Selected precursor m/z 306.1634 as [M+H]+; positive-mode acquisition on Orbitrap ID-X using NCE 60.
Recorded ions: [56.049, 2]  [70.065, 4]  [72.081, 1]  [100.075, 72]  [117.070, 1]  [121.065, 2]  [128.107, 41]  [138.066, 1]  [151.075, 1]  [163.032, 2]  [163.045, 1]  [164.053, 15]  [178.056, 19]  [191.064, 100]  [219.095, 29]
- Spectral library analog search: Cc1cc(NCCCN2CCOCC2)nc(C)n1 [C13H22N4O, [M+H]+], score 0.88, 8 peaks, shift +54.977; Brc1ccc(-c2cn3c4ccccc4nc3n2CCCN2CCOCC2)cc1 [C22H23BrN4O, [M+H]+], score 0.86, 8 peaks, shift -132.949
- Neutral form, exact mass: 305.1562
- Which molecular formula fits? C16H23N3OS
- Connectivity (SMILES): Cc1ccc2sc(NCCCN3CCOCC3)nc2c1C
